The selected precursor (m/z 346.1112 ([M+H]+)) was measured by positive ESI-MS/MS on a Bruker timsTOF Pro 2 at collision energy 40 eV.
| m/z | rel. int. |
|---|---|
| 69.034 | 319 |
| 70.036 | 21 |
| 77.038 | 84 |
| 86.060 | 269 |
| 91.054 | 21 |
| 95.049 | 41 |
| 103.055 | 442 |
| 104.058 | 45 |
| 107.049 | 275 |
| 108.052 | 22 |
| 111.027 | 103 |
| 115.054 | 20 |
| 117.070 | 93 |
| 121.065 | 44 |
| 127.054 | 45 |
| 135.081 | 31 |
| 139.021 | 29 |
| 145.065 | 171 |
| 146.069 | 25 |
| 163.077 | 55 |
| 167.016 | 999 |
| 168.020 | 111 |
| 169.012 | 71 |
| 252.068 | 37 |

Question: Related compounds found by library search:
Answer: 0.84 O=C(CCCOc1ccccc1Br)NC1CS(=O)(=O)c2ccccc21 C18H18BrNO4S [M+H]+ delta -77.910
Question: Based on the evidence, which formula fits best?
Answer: C18H19NO4S
Question: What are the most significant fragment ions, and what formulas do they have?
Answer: 167.016 C8H7O2S+; 145.065 C10H9O+; 117.070 C9H9+; 111.027 C6H7S+; 107.049 C7H7O+; 103.055 C8H7+; 86.060 C4H8NO+; 69.034 C4H5O+
Question: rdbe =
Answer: 10
Question: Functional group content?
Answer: amide, sulfone, benzene ring
Question: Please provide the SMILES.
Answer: O=C(CCCOc1ccccc1)NC1CS(=O)(=O)c2ccccc21
Question: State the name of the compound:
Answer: N-(1,1-dioxo-2,3-dihydro-1lambda6-benzothiophen-3-yl)-4-phenoxybutanamide
